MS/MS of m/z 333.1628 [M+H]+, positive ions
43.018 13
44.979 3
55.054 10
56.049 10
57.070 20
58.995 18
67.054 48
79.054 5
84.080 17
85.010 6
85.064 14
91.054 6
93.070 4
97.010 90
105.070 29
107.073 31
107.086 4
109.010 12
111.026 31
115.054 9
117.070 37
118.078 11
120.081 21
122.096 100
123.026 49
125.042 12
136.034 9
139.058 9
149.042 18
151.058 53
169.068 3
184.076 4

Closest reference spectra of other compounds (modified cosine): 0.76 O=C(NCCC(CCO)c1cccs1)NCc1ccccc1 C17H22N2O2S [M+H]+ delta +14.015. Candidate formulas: C18H24N2O2S (-1.0 ppm), C13H25ClN6S (+1.6 ppm), C19H25O3P (+4.2 ppm), C10H23ClF2N6O2 (+4.9 ppm); 26 CHNOPSFCl formulas within 5 ppm. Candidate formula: C18H24N2O2S. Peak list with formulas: 151.058 C9H11S+, 123.026 C7H7S+, 122.096 C8H12N+, 97.010 C5H5S+, 67.054 C5H7+. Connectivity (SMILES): Cc1ccc(NC(=O)NCCC(CCO)c2cccs2)cc1C. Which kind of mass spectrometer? Orbitrap ID-X. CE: NCE 60%.
